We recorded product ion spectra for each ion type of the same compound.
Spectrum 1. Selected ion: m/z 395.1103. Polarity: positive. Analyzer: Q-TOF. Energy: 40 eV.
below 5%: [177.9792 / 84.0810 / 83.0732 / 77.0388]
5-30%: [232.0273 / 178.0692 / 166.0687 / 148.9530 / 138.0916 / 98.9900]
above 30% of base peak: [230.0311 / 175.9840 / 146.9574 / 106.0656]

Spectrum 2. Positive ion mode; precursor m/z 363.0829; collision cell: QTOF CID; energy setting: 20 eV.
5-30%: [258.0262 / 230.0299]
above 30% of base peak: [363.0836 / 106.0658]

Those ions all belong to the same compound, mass 394.1030 from 395.1103 as [M+H]+, 394.1018 from 363.0829 as [M+H-CH3OH]+.
1. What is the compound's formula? C18H22N2O4S2
2. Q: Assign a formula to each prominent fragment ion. from the [M+H]+ precursor, 230.0311 C9H12NO2S2+; 175.9840 C5H6NO2S2+; 146.9574 C4H3O2S2+; 138.0916 C8H12NO+; 106.0656 C7H8N+
3. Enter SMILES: COCc1ccc(NC(=O)C2CCCN(S(=O)(=O)c3cccs3)C2)cc1
